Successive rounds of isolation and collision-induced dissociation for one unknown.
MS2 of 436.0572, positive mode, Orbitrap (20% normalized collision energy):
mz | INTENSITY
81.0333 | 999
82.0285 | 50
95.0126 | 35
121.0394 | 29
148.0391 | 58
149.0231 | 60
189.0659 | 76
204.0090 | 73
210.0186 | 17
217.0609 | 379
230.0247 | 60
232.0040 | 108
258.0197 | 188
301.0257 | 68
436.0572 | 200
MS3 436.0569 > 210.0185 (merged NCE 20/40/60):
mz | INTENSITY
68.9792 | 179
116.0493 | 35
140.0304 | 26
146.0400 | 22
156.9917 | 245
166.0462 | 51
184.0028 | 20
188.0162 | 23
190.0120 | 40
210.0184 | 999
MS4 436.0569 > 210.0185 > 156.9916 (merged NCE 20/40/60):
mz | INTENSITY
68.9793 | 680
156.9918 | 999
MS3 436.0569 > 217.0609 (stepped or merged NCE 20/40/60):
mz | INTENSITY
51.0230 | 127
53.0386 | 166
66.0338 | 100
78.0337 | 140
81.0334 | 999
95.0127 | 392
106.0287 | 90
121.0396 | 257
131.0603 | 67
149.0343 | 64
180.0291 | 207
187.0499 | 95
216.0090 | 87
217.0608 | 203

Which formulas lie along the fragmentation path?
C19H13F3N3O4S+ -(C8H4F3NOS)-> C11H9N2O3+
In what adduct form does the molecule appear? [M+H]+
Which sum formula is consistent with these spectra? C19H12F3N3O4S
Deduced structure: O=C(c1cc(-c2ccco2)on1)N1CC(Oc2nc3c(C(F)(F)F)cccc3s2)C1
